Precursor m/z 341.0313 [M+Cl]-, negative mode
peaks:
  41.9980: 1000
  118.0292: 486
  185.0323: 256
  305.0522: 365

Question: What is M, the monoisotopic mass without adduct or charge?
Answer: 306.0616
Question: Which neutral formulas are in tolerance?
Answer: C7H11ClF4N6O (0.0 ppm), C15H9F3N2O2 (+0.9 ppm), C7H13F3N4O4S (+3.1 ppm), C10H10ClF3N6 (+3.7 ppm), C18H8F2N2O (+4.7 ppm); 40 CHNOPSFCl formulas within 5 ppm
Question: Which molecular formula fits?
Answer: C15H9F3N2O2
Question: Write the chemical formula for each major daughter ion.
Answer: 41.9980 CNO-
Question: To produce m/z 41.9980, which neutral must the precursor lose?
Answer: C14H9ClF3NO
Question: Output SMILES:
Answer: O=c1[nH]c2ccccc2c(=O)n1-c1cccc(C(F)(F)F)c1
Question: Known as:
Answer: 3-[3-(trifluoromethyl)phenyl]-1H-quinazoline-2,4-dione
Question: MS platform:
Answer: Orbitrap ID-X
Question: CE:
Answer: 60% (normalized)
